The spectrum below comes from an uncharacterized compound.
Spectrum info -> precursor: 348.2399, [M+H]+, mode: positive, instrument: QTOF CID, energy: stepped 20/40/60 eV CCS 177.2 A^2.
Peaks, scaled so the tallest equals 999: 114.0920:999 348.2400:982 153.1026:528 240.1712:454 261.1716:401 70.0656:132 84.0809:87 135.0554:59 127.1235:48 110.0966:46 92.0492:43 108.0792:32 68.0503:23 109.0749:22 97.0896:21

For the [M+H]+ case the neutral comes to 348.2399 - 1.0073 = 347.2326 Da.
13 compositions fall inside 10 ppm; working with C18H29N5O2 (+1.4 ppm; RDBE 7).
Subformula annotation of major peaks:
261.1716 C14H21N4O+, loss of morpholine (C4H9NO)
240.1712 C12H22N3O2+, loss of C6H8N2
153.1026 C8H13N2O+, loss of C10H17N3O
135.0554 C7H7N2O+, loss of C11H23N3O
127.1235 C7H15N2+, loss of C11H15N3O2
114.0920 C6H12NO+, loss of C12H18N4O
110.0966 C7H12N+, loss of C11H18N4O2
84.0809 C5H10N+, loss of C13H20N4O2
70.0656 C4H8N+, loss of C14H22N4O2; pyrrolinium (proline/pyrrolidine immonium)
Cleavage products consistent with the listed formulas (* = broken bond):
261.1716 *CCN1CCC(CNC(=O)NCc2cccnc2)C1
240.1712 *C(=O)NCC1CCN(CCN2CCOCC2)C1
153.1026 *CCN1CCC(CNC(*)=O)C1
135.0554 *C(=O)NCc1cccnc1
The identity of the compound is O=C(NCc1cccnc1)NCC1CCN(CCN2CCOCC2)C1, formula C18H29N5O2.
Note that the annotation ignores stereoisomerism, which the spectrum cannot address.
